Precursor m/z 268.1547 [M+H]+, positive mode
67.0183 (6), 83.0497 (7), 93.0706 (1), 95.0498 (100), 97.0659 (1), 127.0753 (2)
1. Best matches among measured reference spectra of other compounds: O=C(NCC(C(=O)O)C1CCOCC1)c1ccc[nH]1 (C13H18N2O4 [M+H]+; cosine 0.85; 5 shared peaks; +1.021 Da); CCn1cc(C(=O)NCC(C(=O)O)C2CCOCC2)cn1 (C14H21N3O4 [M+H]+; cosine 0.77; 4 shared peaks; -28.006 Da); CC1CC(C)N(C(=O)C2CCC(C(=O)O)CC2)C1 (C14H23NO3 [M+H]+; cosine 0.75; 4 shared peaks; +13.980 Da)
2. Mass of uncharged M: 267.1471
3. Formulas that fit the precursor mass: C14H21NO4 (+1.4 ppm), C11H22FNO5 (-2.9 ppm), C15H17N5 (-3.6 ppm), C7H18FN7O3 (+7.1 ppm); 11 CHNOPSFCl formulas within 10 ppm
4. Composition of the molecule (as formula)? C14H21NO4
5. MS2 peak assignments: 95.0498 C6H7O+; 83.0497 C5H7O+; 67.0183 C4H3O+
6. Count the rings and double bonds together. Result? 5
7. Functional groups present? carboxylic acid; amide
8. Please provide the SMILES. O=C(C=C1CCC1)NCC(C(=O)O)C1CCOCC1
9. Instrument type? Bruker timsTOF Pro 2
10. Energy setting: 40 eV
11. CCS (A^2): 163.4
